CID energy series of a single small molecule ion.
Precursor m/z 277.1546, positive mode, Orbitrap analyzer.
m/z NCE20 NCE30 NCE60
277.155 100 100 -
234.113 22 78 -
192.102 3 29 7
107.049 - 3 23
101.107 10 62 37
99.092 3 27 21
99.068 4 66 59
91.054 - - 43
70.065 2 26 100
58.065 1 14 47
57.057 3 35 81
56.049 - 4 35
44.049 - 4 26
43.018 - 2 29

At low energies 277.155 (C15H21N2O3+) dominates the spectrum; 70.065 (C4H8N+) does so at high energies.
Q: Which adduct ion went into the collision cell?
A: [M+H]+
Q: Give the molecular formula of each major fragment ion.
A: 234.113 C13H16NO3+, 192.102 C11H14NO2+, 107.049 C7H7O+, 101.107 C5H13N2+, 99.092 C5H11N2+, 99.068 C5H9NO+, 91.054 C7H7+, 70.065 C4H8N+
Q: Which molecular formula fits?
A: C15H20N2O3
Q: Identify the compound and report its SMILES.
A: C1CN(C(=O)COc2ccc(C(C)=O)cc2)CCN1C
